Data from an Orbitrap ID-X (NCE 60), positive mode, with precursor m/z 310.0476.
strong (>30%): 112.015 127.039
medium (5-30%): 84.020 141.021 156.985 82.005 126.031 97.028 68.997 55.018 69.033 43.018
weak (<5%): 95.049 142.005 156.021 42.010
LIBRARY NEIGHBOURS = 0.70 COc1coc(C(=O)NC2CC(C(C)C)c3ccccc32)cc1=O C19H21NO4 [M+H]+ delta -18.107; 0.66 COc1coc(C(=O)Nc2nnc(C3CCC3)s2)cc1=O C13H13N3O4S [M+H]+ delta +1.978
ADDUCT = [M+H]+
NEUTRAL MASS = 309.0404
FORMULA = C14H12ClNO5
FRAGMENTS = 127.039 C6H7O3+, 97.028 C5H5O2+, 84.020 C4H4O2+
NAME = N-(3-chloro-4-methoxyphenyl)-5-methoxy-4-oxo-4H-pyran-2-carboxamide
SMILES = COc1ccc(NC(=O)c2cc(=O)c(OC)co2)cc1Cl
